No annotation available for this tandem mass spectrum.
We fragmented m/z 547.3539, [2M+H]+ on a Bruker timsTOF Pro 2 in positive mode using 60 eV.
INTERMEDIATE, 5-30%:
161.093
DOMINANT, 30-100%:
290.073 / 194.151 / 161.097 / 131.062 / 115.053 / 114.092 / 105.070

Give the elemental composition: C17H23NO2
Propose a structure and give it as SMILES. CC1(C)CC1C(=O)NC1(c2ccccc2)CCOCC1
